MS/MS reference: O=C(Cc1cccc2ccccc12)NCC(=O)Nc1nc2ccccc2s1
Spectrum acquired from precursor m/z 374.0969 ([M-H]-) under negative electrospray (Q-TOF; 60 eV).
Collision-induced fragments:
strong (>30%): 134.0071 148.0101 149.0177
medium (5-30%): 124.0231 141.0706 163.0329
